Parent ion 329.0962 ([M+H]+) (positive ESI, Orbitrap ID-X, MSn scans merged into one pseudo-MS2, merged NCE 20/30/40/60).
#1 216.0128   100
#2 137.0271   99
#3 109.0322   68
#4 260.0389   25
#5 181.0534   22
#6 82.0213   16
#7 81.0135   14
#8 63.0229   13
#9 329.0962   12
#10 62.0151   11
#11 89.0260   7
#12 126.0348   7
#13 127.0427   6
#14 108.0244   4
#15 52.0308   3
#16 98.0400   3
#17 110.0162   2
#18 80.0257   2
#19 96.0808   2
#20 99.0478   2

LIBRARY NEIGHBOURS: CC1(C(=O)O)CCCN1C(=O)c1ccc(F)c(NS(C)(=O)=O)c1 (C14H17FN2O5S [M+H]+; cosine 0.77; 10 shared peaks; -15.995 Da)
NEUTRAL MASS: 328.0893
CANDIDATE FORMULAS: C10H16N8OS2 (+0.2 ppm), C14H17FN2O4S (-1.2 ppm), C9H18ClFN6O2S (+1.4 ppm), C12H23Cl2N2O2P (+4.6 ppm), C13H20F3O2PS (+4.7 ppm); 37 CHNOPSFCl formulas within 5 ppm
FORMULA: C14H17FN2O4S
SMILES: CS(=O)(=O)Nc1cc(C(=O)N2CCOCC23CC3)ccc1F
